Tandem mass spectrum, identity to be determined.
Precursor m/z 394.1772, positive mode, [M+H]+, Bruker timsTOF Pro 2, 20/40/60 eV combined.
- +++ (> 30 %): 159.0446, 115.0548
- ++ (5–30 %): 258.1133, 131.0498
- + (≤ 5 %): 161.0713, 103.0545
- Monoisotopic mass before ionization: 393.1689
- Identify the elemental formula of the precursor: C22H24N3O4+
- Base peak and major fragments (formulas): 258.1133 C15H16NO3+; 159.0446 C10H7O2+; 115.0548 C9H7+
- Peak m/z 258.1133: C15H16NO3+
- Proposed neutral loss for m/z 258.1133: C7H8N2O
- What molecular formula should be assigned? C22H23N3O4
- Anyone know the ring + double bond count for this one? 13
- What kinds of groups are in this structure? amide; benzene ring
- Structure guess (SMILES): CCN(CCC(=O)Nc1ccc(C(N)=O)cc1)C(=O)C1=Cc2ccccc2OC1
